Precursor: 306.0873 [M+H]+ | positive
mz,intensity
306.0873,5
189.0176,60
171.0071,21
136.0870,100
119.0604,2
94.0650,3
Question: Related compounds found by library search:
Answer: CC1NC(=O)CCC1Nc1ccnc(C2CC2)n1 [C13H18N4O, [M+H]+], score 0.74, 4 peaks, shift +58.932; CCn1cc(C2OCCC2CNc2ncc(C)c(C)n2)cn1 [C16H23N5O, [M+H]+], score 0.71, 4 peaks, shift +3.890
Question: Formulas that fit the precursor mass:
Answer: C9H15N5O5S (+2.1 ppm), C13H15F3NO2P (+2.5 ppm), C12H12ClN7O (+2.7 ppm), C11H17Cl2N5O (-3.3 ppm), C14H12FN3O4 (-3.8 ppm); 27 CHNOPSFCl formulas within 5 ppm
Question: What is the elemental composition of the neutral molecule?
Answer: C12H12ClN7O
Question: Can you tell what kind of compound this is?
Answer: Diazines / Pyrazines
Question: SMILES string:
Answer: NC(=NC(=O)c1nc(Cl)c(N)nc1N)Nc1ccccc1
Question: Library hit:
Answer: 3,5-diamino-6-chloro-N-(N-phenylcarbamimidoyl)pyrazine-2-carboxamide
Question: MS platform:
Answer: Orbitrap ID-X
Question: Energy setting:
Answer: 30% (normalized)
